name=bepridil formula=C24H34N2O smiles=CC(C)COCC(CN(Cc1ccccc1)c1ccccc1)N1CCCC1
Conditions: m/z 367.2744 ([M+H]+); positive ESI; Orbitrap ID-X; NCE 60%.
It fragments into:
42.034=2 84.080=100 91.054=15 110.096=3
